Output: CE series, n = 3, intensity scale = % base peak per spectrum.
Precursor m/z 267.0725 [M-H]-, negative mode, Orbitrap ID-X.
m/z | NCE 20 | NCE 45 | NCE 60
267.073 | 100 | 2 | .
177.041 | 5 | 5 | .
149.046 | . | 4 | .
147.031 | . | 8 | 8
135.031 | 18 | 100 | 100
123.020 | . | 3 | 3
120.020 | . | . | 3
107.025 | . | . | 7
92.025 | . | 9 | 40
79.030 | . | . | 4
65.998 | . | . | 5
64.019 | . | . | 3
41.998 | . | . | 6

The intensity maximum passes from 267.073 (C10H11N4O5-) at low energy to 135.031 (C5H3N4O-) at high energy.
{"fragments": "135.031 C5H3N4O-", "formula": "C10H12N4O5", "smiles": "n1(C2OC(CO)C(O)C2O)ncc2c(O)ncnc21"}
